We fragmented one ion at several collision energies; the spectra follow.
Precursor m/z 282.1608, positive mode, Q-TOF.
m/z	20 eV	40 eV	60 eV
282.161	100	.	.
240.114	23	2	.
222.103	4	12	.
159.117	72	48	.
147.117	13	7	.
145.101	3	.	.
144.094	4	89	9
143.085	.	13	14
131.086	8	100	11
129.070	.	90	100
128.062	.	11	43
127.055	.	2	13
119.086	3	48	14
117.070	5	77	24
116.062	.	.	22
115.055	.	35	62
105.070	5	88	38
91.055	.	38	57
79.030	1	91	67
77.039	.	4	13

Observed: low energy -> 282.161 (C17H20N3O+) base peak; high energy -> 129.070 (C10H9+) base peak.
Q: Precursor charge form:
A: [M+H]+
Q: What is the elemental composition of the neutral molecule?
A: C17H19N3O
Q: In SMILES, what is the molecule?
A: CC(C)c1cccc2c1CCN(C(=O)c1cnccn1)C2
Q: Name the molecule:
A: 5-(propan-2-yl)-2-(pyrazine-2-carbonyl)-1,2,3,4-tetrahydroisoquinoline
